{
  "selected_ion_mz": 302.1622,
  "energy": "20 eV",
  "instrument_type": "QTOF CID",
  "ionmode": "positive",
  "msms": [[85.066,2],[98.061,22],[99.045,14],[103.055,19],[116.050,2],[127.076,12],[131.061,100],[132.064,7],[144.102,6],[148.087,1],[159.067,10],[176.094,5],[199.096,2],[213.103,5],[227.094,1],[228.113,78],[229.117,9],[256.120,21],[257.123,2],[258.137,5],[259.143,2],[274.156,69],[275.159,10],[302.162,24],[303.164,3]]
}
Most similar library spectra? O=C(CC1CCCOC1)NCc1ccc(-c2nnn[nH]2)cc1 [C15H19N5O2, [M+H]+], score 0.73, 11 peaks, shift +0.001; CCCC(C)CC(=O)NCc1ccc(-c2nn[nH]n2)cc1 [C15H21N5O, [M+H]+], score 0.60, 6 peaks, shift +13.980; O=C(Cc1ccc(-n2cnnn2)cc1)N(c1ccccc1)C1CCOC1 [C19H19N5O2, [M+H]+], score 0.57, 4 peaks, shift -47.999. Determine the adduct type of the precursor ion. [M+H]+. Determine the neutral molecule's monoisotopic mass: 301.1539. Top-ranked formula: C15H19N5O2. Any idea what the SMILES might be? CCOC1CC(C(=O)NCc2ccc(-c3nnn[nH]3)cc2)C1.
